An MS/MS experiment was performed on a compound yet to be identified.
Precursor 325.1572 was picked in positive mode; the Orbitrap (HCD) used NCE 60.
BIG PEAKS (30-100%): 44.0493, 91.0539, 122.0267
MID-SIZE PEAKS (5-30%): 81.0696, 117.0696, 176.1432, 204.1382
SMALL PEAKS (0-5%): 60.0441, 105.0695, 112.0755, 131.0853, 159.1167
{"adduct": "[M+H]+", "formula": "C16H24N2O3S", "smiles": "CN(CC(=O)N1CCCCC(c2ccccc2)C1)S(C)(=O)=O"}
